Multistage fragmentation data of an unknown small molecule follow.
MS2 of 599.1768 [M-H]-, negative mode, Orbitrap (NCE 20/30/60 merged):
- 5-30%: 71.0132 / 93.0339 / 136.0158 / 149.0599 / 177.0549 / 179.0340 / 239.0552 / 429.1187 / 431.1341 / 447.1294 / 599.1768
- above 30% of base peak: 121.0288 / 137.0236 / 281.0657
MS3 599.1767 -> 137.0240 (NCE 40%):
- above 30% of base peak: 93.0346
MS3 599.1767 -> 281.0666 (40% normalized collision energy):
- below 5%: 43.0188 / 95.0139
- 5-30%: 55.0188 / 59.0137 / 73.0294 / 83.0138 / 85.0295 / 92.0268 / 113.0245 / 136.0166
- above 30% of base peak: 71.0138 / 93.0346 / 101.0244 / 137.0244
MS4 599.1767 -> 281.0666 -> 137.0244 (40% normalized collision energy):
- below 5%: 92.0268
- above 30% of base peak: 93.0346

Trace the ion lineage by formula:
C30H31O13- -(C23H26O10)-> C7H5O3-
C30H31O13- -(C17H18O6)-> C13H13O7- -(C6H8O4)-> C7H5O3-
FORMULA: C30H32O13
CLASS: Lipids and lipid-like molecules > Prenol lipids
SMILES: CC12CC3(O)OC(O1)C1(COC(=O)c4ccccc4)C3CC21OC1OC(COC(=O)c2ccc(O)cc2)C(O)C(O)C1O
NAME: mudanpioside C
MAIN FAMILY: Paeoniaceae
